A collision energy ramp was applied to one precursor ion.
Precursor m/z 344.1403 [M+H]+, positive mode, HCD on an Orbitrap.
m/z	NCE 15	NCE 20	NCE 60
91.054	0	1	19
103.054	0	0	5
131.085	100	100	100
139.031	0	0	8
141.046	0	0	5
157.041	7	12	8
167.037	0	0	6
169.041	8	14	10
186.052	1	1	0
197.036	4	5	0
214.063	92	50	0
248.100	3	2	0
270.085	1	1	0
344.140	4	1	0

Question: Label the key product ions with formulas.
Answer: 214.063 C10H13ClNO2+; 169.041 C9H10ClO+; 157.041 C8H10ClO+; 131.085 C10H11+; 91.054 C7H7+
Question: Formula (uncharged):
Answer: C20H22ClNO2
Question: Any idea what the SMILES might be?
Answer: Cc1cc(OCC(=O)NC2CCCc3ccccc32)cc(C)c1Cl
